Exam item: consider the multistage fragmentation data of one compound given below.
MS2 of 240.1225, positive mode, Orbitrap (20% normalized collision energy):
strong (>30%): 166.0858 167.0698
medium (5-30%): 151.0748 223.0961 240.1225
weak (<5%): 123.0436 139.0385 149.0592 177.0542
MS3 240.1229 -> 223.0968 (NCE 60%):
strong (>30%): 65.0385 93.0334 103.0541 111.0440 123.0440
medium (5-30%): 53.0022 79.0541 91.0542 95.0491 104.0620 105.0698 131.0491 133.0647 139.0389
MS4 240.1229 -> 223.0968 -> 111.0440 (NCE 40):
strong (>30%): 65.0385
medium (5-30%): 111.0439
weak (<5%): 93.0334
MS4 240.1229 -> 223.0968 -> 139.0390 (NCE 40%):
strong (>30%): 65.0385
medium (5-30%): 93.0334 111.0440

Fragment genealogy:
C12H18NO4+ -(H3N)-> C12H15O4+ -(C6H8O2)-> C6H7O2+
{"adduct": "[M+H]+", "formula": "C12H17NO4", "smiles": "CCOC(=O)C(C)(N)Cc1ccc(O)c(O)c1", "name": "Methyldopate"}
